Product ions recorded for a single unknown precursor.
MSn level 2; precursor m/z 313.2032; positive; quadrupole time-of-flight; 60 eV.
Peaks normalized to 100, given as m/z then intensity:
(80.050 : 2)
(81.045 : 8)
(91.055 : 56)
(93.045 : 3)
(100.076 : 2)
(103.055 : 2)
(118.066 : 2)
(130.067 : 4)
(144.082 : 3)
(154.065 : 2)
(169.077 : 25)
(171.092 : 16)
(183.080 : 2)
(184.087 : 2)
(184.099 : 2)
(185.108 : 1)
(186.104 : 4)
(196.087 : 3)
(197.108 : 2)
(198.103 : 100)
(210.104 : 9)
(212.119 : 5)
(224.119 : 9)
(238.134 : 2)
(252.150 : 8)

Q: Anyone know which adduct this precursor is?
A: [M+H]+
Q: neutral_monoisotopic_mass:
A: 312.1950
Q: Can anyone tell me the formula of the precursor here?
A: C18H25N4O+
Q: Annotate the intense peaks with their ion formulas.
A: 252.150 C16H18N3+, 224.119 C14H14N3+, 210.104 C13H12N3+, 198.103 C12H12N3+, 171.092 C11H11N2+, 169.077 C11H9N2+, 91.055 C7H7+, 81.045 C4H5N2+
Q: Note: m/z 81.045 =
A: C4H5N2+
Q: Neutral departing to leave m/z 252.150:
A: C2H7NO
Q: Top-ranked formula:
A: C18H24N4O
Q: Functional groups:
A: alcohol; secondary amine; aniline nitrogen; benzene ring; piperidine; pyrimidine
Q: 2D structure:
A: OCCNC1CCN(c2ccnc(Cc3ccccc3)n2)CC1
